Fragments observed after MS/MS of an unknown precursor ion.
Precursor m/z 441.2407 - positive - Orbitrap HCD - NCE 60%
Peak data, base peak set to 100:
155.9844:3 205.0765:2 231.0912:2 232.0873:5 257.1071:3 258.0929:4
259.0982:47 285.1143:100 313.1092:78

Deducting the [M+H]+ adduct from the precursor gives 441.2407 - 1.0073 = 440.2334 Da.
Mass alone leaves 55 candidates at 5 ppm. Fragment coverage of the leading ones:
C23H37FN2OS2 +0.7 ppm, 60%
C15H33FN8O4S +1.1 ppm, 94%
C26H28N6O +2.2 ppm, 99%
C22H33FN2O6 +2.6 ppm, 92%
C20H35F3N2O3S +3.1 ppm, 94%
Looks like C26H28N6O is the answer: fragments fit, +2.2 ppm, RDBE 16.
Fragment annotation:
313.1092 C19H13N4O+, loss of C7H16N2
285.1143 C18H13N4+, loss of C8H16N2O
232.0873 C15H10N3+, loss of C11H19N3O
Bond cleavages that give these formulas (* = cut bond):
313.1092 *Cc1cnc(-c2cc(-c3cccc4[nH]ccc34)cc3[nH]ncc23)o1
232.0873 *c1cc(-c2cccc3[nH]ccc23)cc2[nH]ncc12
Compound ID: nemiralisib; molecular formula C26H28N6O; SMILES CC(C)N1CCN(Cc2cnc(-c3cc(-c4cccc5[nH]ccc45)cc4[nH]ncc34)o2)CC1
What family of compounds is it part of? Organoheterocyclic compounds > Benzopyrazoles > Indazoles
